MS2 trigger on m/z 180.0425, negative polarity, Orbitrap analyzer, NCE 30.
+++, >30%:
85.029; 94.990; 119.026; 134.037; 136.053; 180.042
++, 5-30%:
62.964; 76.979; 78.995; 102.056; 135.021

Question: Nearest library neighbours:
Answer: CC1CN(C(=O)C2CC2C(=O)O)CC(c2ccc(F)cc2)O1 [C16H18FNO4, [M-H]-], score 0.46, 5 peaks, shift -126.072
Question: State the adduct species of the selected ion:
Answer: [M-H]-
Question: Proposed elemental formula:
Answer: C5H12NO4P
Question: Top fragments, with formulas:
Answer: 136.053 C4H11NO2P-; 134.037 C4H9NO2P-; 119.026 C4H8O2P-; 85.029 C4H5O2-; 76.979 CH2O2P-
Question: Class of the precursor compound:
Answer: Amino acids, peptides, and analogues
Question: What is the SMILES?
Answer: CP(=O)(O)CCC(N)C(=O)O
Question: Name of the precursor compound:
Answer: Phosphinothricin
Question: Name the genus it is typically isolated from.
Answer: Streptomyces
